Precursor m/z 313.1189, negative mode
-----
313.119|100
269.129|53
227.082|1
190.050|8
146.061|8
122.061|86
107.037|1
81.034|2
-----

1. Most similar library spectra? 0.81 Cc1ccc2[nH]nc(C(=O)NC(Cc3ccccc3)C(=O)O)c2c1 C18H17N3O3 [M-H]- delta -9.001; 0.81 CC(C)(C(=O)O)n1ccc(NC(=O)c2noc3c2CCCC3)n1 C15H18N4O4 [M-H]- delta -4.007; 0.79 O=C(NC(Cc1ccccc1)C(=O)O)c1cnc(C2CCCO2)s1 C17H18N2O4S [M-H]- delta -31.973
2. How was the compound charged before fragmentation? [M-H]-
3. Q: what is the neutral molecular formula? C17H18N2O4
4. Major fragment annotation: 269.129 C16H17N2O2-; 190.050 C10H8NO3-; 146.061 C9H8NO-; 122.061 C7H8NO-
5. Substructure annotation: carboxylic acid, amide, benzene ring
6. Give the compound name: 5-(2-cyclopropyl-4-methyl-1,3-oxazole-5-amido)-2,4-dimethylbenzoic acid
7. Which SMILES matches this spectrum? Cc1cc(C)c(C(=O)O)cc1NC(=O)c1oc(C2CC2)nc1C
8. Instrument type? Bruker timsTOF Pro 2
9. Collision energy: 20 eV
10. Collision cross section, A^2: 200.6
